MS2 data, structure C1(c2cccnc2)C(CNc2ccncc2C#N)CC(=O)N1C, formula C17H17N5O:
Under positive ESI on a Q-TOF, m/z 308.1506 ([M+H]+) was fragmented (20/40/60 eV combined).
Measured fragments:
> 308.151=100
> 177.103=16
> 132.056=44
> 130.066=11
> 120.056=11
> 118.066=17
> 117.058=13
> 105.045=11
CCS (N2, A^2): 176.4
